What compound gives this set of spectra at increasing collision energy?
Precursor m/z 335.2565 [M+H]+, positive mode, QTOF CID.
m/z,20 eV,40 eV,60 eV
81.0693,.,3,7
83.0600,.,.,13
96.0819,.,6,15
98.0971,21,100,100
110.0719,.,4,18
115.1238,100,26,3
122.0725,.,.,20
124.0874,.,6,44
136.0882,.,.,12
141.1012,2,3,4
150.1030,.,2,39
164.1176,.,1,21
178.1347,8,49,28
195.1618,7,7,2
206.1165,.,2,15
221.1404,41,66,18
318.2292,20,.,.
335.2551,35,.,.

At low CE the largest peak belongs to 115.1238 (C6H15N2+); by high CE, 98.0971 (C6H12N+) is largest.
fragments: 318.2292 C17H28N5O+, 221.1404 C11H17N4O+, 206.1165 C10H14N4O+, 178.1347 C10H16N3+, 164.1176 C9H14N3+, 150.1030 C8H12N3+, 136.0882 C7H10N3+, 124.0874 C6H10N3+
formula: C17H30N6O
smiles: n1c(C)cc(N2CCCC(NC(=O)N3CCCCC3CN)C2)n1C
name: 2-(aminomethyl)-N-[1-(1,3-dimethyl-1H-pyrazol-5-yl)piperidin-3-yl]piperidine-1-carboxamide
